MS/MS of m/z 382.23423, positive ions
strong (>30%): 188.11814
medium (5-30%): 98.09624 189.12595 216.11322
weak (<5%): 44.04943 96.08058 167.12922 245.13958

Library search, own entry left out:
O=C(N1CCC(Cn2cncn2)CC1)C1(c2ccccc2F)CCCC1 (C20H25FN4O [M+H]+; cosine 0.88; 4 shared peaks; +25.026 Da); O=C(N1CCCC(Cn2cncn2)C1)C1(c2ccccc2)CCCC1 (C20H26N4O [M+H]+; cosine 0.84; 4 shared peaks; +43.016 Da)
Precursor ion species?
[M+H]+
Molecular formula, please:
C20H27N7O
Propose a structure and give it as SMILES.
Cc1nc2c(c(C)nn2C)c(C)c1CC(=O)N1CCCC(Cn2ccnn2)C1
MS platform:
Orbitrap ID-X
CE:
NCE 45%
